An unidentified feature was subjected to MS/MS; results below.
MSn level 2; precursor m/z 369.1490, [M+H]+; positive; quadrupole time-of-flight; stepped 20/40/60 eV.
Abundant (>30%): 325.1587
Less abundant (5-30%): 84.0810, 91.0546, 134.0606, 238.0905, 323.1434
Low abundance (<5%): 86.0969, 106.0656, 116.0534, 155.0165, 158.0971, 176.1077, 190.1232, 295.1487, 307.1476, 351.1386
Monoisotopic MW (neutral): 368.1406
Formula, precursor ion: C17H25N2O5S+
m/z 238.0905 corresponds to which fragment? C12H16NO2S+
Signature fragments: 91.0546 = benzyl/tropylium; 84.0810 = tetrahydropyridinium (piperidine type)
Assigned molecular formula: C17H24N2O5S
Detected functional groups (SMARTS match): carboxylic acid, amide, sulfonamide, benzene ring, piperidine
Deduced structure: CC(C)(C(=O)O)C(=O)NCc1cccc(S(=O)(=O)N2CCCCC2)c1
